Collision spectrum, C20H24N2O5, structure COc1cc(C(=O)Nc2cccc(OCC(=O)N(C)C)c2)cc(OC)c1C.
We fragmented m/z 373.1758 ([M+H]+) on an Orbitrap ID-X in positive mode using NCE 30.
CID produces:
strong (>30%): 179.0704
medium (5-30%): 46.0652 58.0651 86.0601 153.0911 221.0925 355.1651
weak (<5%): 87.0679 138.0676 169.0862 270.1130 373.1759
